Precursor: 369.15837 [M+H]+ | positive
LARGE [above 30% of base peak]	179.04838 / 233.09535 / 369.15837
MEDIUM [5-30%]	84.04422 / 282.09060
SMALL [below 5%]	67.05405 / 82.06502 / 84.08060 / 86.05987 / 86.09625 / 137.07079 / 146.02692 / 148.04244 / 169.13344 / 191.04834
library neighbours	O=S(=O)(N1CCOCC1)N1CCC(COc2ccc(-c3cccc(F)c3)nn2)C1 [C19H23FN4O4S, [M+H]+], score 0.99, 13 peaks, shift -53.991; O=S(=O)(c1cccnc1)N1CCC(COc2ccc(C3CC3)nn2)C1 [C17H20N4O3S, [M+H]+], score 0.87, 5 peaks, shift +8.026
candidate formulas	C11H25ClN8O2S (+0.3 ppm), C9H18F6N8O (+0.9 ppm), C15H26ClFN2O5 (-0.9 ppm), C16H24N4O4S (-2.0 ppm), C12H26ClN6O3P (+5.0 ppm); 38 CHNOPSFCl formulas within 5 ppm
formula	C16H24N4O4S
fragments	282.09060 C12H16N3O3S+, 233.09535 C9H17N2O3S+, 179.04838 C5H11N2O3S+
neutral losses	C4H9NO (morpholine) to 282.09060
smiles	O=S(=O)(N1CCOCC1)N1CCC(COc2ccc(C3CC3)nn2)C1
name	4-[(3-{[(6-cyclopropylpyridazin-3-yl)oxy]methyl}pyrrolidin-1-yl)sulfonyl]morpholine
instrument	Orbitrap ID-X
collision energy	NCE 20
